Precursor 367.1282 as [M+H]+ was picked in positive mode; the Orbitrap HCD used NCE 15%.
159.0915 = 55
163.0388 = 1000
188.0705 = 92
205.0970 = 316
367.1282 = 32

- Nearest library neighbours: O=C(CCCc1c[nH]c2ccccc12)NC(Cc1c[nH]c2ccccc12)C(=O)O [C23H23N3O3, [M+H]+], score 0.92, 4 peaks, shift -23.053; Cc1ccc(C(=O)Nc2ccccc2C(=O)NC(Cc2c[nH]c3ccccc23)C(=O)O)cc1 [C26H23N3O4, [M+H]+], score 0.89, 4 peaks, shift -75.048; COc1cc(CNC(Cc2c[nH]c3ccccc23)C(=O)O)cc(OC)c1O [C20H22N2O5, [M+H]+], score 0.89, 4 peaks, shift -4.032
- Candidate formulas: C14H19N6O4P (+1.0 ppm), C20H18N2O5 (-1.8 ppm), C13H23FN4O3S2 (+3.7 ppm); 56 CHNOPSFCl formulas within 5 ppm
- Molecular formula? C20H18N2O5
- Unsaturation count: 13
- Which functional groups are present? carboxylic acid, amide, phenol, benzene ring, indole
- Tentative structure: O=C(C=Cc1ccc(O)c(O)c1)NC(Cc1c[nH]c2ccccc12)C(=O)O
- Annotated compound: N-Caffeoyltryptophan
